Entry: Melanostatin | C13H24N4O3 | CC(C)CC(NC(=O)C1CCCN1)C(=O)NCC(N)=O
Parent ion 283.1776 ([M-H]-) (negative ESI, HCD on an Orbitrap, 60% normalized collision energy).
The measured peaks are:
Dominant [30-100%] | 73.040; 41.998
Intermediate [5-30%] | 113.072; 108.032; 82.066
